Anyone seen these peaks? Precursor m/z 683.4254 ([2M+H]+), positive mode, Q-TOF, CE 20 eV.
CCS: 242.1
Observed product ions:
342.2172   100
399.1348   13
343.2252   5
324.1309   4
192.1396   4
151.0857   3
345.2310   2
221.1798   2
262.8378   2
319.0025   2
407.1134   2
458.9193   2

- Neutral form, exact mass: 341.2103
- Precursor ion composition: C40H55N6O4+
- For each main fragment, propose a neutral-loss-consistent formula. 342.2172 C20H28N3O2+; 192.1396 C12H18NO+
- How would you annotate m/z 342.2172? C20H28N3O2+
- Which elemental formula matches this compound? C20H27N3O2
- Ring/double-bond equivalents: 9
- functional_groups: amide; alcohol; tertiary amine; benzene ring; piperidine
- Identify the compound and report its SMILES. CN(C)C(=O)c1ccc(CN2CCCC(CO)(c3ccccc3)C2)[nH]1
